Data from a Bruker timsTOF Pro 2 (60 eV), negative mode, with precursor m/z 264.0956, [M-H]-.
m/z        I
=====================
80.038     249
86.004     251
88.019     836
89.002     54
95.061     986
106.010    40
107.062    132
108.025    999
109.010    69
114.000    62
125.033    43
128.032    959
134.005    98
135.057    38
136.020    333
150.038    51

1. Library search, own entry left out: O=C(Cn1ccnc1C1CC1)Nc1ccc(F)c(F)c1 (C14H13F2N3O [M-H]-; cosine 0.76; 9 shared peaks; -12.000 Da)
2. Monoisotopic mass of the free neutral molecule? 265.1027
3. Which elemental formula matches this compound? C13H13F2N3O
4. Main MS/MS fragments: 150.038 C8H5FNO-; 134.005 C7HFNO-; 128.032 C6H4F2N-; 108.025 C6H3FN-; 95.061 C5H7N2-; 88.019 C6H2N-; 86.004 C6N-; 80.038 C4H4N2-
5. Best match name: N-(2,5-difluorophenyl)-2-(2-ethyl-1H-imidazol-1-yl)acetamide
6. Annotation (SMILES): CCc1nccn1CC(=O)Nc1cc(F)ccc1F
